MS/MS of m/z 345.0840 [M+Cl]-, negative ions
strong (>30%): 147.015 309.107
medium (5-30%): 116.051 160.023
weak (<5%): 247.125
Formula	C18H18N2OS
Fragments	309.107 C18H17N2OS-, 147.015 C8H5NS-, 116.051 C8H6N-
Smiles	Cc1cc(C)cc(NC(=O)CSc2c[nH]c3ccccc23)c1
Name	N-(3,5-dimethylphenyl)-2-(1H-indol-3-ylsulfanyl)acetamide
Instrument	Orbitrap ID-X
Collision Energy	NCE 15/20/60 merged
